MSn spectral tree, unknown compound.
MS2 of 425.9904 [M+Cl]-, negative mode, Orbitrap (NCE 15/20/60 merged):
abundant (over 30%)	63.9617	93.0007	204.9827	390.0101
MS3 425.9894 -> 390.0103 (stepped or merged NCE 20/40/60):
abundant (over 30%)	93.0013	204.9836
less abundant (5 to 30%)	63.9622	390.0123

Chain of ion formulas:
C14H12Cl2F2N3O4S- -(ClH)-> C14H11ClF2N3O4S-
Q: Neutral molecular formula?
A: C14H12ClF2N3O4S
Q: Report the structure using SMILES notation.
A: CCS(=O)(=O)c1ncc(Cl)c(C(=O)Nc2ccc(OC(F)F)cc2)n1
